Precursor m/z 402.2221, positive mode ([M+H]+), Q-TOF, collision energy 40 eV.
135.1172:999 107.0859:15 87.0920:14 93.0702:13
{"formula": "C22H31N3O2S", "precursor_ion": "C22H32N3O2S+", "smiles": "c1ccc(CCNC(=O)N2CCN(C(=O)C34CC5CC(CC(C5)C3)C4)CC2)s1"}
